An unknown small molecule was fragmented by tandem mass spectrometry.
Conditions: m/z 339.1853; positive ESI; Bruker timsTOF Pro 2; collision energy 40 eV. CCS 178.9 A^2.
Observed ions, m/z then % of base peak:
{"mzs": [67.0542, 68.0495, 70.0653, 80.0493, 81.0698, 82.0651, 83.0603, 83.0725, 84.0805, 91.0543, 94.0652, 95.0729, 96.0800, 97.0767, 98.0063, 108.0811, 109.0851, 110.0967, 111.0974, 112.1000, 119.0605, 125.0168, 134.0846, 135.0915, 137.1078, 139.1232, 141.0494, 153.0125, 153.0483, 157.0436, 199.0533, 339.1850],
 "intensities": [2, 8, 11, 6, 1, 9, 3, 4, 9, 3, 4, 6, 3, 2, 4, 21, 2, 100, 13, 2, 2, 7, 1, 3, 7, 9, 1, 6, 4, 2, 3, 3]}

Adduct [M+H]+ -> M = 339.1853 - 1.0073 = 338.1780 Da
Entry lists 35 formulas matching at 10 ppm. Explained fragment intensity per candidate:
C16H26N4O2S +1.1 ppm, 94%
C9H23FN10OS +5.7 ppm, 91%
C14H25F3N4S +8.3 ppm, 89%
C12H22N10S +9.1 ppm, 90%
Fragment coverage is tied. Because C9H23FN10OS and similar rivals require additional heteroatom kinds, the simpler C16H26N4O2S is chosen (+1.1 ppm; RDBE 6).
Explaining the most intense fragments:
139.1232 C8H15N2+, loss of C8H12N2O2S
110.0967 C7H12N+, loss of C9H15N3O2S
108.0811 C7H10N+, loss of C9H17N3O2S
84.0805 C5H10N+, loss of C11H17N3O2S
82.0651 C5H8N+, loss of C11H19N3O2S
70.0653 C4H8N+, loss of C12H19N3O2S; pyrrolinium (proline/pyrrolidine immonium)
68.0495 C4H6N+, loss of C12H21N3O2S
Cleaved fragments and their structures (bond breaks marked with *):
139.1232 *N(C)C1CCN(C2CC2)C1
110.0967 *C1CCN(C2CC2)C1
108.0811 *C1CCN(C2CC2)C1
Spectrum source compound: CCn1cc(S(=O)(=O)N(C)C2CCN(C3CC3)C2)c(C2CC2)n1, C16H26N4O2S.
